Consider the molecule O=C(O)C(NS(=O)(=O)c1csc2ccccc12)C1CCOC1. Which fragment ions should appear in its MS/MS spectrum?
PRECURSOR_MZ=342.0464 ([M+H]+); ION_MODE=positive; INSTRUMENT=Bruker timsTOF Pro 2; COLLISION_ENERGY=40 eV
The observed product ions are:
82.0663|13 "C5H8N+",83.0497|9 "C5H7O+",89.0391|14,100.0764|14 "C5H10NO+",121.0113|8,133.0114|100 "C8H5S+",149.0062|86,196.9734|41 "C8H5O2S2+"
CCS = 168.3
